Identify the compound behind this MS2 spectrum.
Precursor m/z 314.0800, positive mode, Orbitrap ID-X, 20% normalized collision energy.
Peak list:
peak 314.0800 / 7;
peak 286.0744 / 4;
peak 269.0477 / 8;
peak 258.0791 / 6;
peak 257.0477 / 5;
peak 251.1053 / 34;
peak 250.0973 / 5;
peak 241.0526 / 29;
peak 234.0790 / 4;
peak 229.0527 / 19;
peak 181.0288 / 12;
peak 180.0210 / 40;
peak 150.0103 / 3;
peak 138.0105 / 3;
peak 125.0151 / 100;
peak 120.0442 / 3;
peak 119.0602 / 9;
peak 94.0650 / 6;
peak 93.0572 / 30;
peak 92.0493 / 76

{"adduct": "[M+H]+", "formula": "C15H12ClN5O", "groups": "amide; benzene ring; aryl chloride", "smiles": "O=C(NCc1ccccc1Cl)c1nnn(-c2ccccc2)n1"}
